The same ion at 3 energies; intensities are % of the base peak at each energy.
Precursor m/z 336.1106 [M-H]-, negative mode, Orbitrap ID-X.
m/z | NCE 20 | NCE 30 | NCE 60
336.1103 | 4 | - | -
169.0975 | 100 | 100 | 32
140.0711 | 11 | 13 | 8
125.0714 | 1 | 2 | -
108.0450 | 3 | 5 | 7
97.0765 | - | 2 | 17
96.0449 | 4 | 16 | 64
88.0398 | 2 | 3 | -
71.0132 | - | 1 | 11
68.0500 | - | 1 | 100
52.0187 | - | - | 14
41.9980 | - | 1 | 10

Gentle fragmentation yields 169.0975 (C8H13N2O2-) as the main ion, while stronger fragmentation makes 68.0500 (C4H6N-) the main ion.
Write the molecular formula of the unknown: C16H20ClN3O3
Resolved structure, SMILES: c1cccc(Cl)c1CNC(=O)N1CCC2(CC1)NC(=O)C(C)O2
